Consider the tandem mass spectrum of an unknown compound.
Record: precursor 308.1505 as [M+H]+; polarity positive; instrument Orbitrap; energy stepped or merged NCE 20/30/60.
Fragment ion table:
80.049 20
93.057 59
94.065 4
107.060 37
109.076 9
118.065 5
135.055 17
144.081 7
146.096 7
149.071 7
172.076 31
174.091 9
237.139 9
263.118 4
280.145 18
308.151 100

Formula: C17H17N5O
Smiles: CCc1ccc(-n2cc(C(=O)NCc3ccncc3)nn2)cc1
